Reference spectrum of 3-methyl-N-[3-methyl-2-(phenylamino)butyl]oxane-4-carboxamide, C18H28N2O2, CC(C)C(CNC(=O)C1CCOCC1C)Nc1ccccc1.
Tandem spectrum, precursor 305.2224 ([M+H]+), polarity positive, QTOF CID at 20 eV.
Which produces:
intense (30-100%):
212.1652 [C12H22NO2+]
moderate (5-30%):
99.0812 [C6H11O+] / 127.0762 [C7H11O2+] / 305.2225 [C18H29N2O2+]
faint (0-5%):
128.1081 [C7H14NO+] / 144.1029 [C7H14NO2+] / 156.1031 [C8H14NO2+] / 288.1973 [C18H26NO2+]
CCS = 177.2
